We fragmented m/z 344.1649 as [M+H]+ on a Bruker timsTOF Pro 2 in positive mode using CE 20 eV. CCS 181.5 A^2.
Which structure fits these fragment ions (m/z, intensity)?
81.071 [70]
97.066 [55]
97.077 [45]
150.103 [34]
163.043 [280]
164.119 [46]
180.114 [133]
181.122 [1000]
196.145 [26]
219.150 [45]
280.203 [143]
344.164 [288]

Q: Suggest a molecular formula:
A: C15H25N3O4S
Q: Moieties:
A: sulfonamide, morpholine, pyrazole
Q: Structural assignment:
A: CCn1cc(C2CN(S(=O)(=O)CCC3CCCO3)CCO2)cn1
